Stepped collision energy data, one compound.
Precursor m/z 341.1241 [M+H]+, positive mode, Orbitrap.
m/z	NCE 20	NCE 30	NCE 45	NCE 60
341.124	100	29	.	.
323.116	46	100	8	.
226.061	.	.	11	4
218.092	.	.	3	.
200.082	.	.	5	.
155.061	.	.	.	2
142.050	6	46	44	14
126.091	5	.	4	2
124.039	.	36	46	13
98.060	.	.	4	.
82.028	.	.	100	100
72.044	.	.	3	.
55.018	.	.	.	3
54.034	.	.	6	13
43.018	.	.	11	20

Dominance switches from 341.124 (C17H17N4O4+) to 82.028 (C4H4NO+) across the collision energy range.
Interpreted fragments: 323.116 C17H15N4O3+; 226.061 C12H8N3O2+; 124.039 C6H6NO2+; 82.028 C4H4NO+; 54.034 C3H4N+. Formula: C17H16N4O4. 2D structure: c1(C(=O)O)cnn(-c2cccc(NC(=O)c3c(C)noc3C)c2)c1C.
